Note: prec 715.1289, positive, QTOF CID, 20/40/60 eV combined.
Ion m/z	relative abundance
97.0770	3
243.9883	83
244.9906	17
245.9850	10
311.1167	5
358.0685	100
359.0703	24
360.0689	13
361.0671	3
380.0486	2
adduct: [2M+H]+
formula: C17H15N3O2S2
precursor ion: C34H31N6O4S4+
fragments: 243.9883 C12H6NOS2+
smiles: O=C1CCN(C(=O)c2ccc(-c3nc4ccccc4s3)s2)CCN1
